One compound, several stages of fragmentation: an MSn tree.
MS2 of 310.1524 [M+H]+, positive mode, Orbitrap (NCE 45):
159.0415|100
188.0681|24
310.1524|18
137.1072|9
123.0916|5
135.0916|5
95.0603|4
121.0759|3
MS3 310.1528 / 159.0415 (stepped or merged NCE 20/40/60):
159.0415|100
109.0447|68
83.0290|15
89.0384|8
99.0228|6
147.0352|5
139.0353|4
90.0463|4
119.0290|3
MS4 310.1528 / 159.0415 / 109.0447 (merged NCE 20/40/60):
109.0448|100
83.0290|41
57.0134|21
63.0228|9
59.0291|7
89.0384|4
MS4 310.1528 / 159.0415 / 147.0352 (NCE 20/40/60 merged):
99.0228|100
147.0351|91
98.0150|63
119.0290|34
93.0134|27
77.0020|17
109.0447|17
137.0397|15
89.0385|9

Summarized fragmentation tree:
C16H19F3N3+, minus C8H13N3 gives C8H6F3+, minus CF2 gives C7H6F+
Q: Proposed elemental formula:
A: C16H18F3N3
Q: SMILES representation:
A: Cc1cnn(CC2CN(Cc3ccc(C(F)(F)F)cc3)C2)c1
